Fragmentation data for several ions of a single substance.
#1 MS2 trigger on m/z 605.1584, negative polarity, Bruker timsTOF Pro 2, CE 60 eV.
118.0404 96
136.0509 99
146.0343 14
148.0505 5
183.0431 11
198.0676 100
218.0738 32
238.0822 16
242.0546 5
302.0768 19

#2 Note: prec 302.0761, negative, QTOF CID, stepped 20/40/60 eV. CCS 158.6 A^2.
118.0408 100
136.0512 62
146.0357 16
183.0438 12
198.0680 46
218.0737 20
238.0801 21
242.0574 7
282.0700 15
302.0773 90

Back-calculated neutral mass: 303.0828 from 605.1584 as [2M-H]-, 303.0834 from 302.0761 as [M-H]-.
FORMULA	C12H12F3N3O3
FRAGMENTS	from the [2M-H]- precursor, 242.0546 C10H7F3N3O-, 218.0738 C11H9FN3O-, 198.0676 C11H8N3O-, 136.0509 C6H6N3O-, 118.0404 C6H4N3-
SMILES	Nc1ccncc1C(=O)N1CC(C(=O)O)C(C(F)(F)F)C1
